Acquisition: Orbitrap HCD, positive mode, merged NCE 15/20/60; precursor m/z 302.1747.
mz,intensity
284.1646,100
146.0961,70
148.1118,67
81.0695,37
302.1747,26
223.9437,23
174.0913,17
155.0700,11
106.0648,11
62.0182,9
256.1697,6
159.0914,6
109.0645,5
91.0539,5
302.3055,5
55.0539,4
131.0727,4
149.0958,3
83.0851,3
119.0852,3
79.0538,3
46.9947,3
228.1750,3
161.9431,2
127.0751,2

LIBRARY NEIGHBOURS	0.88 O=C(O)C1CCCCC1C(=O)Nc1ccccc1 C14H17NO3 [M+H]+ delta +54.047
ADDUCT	[M+H]+
FORMULA	C18H23NO3
FRAGMENTS	284.1646 C18H22NO2+, 256.1697 C17H22NO+, 174.0913 C11H12NO+, 155.0700 C8H11O3+, 148.1118 C10H14N+, 146.0961 C10H12N+, 106.0648 C7H8N+, 81.0695 C6H9+
SMILES	O=C(O)C1CCCCC1C(=O)Nc1ccc2c(c1)CCCC2
